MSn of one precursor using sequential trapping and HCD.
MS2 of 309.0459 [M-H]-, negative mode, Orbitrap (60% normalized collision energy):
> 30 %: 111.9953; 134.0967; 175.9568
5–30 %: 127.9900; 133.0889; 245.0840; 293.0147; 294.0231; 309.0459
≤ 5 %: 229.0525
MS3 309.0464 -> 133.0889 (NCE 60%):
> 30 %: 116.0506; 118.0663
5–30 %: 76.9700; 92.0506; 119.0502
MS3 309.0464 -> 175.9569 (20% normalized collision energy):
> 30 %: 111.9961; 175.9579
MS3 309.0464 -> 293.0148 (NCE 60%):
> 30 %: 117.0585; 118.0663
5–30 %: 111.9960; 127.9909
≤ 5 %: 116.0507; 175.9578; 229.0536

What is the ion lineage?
C14H14ClN2O2S- -(C5H3ClNO2S)-> C9H11N-
C14H14ClN2O2S- -(C9H11N)-> C5H3ClNO2S-
C14H14ClN2O2S- -(CH4)-> C13H10ClN2O2S-
{"formula": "C14H15ClN2O2S", "smiles": "c1(NS(=O)(=O)c2ccc(Cl)nc2)ccc(C(C)C)cc1"}
